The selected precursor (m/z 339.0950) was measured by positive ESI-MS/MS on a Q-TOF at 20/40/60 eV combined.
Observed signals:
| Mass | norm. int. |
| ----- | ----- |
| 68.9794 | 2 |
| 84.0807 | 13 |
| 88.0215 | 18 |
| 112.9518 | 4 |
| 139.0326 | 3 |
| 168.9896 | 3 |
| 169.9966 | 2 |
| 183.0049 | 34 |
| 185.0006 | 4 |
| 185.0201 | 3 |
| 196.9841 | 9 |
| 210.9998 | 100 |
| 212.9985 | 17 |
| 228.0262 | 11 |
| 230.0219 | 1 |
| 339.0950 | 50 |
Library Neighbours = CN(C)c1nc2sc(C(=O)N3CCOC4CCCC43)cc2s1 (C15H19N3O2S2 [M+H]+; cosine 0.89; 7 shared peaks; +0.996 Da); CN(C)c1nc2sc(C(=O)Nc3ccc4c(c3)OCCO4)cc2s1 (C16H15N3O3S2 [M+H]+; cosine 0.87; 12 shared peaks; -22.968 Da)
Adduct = [M+H]+
Candidate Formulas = C14H18N4O2S2 (+1.8 ppm), C18H17ClF2O2 (-2.3 ppm), C11H19F5N2S2 (-9.6 ppm); 101 CHNOPSFCl formulas within 10 ppm
Formula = C14H18N4O2S2
Smiles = CN(C)c1nc2sc(C(=O)NC3CCCCNC3=O)cc2s1
